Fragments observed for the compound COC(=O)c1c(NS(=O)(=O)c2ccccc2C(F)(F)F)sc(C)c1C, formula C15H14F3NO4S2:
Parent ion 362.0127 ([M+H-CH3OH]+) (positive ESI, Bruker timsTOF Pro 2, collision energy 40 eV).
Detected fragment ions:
**high** 153.024
**mid** 138.001,192.994
CCS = 167.4
